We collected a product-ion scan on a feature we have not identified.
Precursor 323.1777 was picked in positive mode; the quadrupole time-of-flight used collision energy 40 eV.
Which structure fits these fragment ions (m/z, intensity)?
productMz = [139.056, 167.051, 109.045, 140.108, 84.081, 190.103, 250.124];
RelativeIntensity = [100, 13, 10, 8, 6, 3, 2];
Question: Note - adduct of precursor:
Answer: [M+H]+
Question: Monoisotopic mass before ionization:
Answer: 322.1693
Question: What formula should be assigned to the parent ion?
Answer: C17H24FN2O3+
Question: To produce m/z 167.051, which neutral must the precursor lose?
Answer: C8H16N2O
Question: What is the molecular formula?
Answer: C17H23FN2O3
Question: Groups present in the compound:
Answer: ester, amide, methoxy, tertiary amine, benzene ring, piperidine, aryl fluoride
Question: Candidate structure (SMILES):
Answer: CCC(=O)NC1CCCN(C(C(=O)OC)c2ccc(F)cc2)C1
